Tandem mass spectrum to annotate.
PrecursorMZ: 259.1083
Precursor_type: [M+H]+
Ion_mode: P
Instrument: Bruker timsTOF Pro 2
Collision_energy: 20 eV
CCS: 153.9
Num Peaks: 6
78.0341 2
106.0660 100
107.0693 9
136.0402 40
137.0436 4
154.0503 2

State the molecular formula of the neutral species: C14H14N2O3
Identify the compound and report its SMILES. COc1ncccc1C(=O)OC(C)c1ccccn1
Best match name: 1-(pyridin-2-yl)ethyl 2-methoxypyridine-3-carboxylate
